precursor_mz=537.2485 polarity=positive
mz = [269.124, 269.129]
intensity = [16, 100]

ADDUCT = [2M+H]+
FORMULA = C16H16N2O2
INSTRUMENT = Bruker timsTOF Pro 2
COLLISION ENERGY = 40 eV
CCS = 270.8
